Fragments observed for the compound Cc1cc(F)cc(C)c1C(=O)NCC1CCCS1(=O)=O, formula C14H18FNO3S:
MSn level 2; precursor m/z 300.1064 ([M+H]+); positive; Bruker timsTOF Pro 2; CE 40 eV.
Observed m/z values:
big peaks: m/z 123.061 [C8H8F+] 151.056 [C9H8FO+]
mid-size peaks: m/z 103.055 [C8H7+]
small peaks: m/z 77.039 [C6H5+]
